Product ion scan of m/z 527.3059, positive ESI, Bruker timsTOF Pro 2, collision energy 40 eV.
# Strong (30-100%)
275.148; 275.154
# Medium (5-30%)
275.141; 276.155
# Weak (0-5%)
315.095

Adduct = [2M+Na]+
Formula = C12H20N4O2
Fragments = 275.148 C12H20N4NaO2+
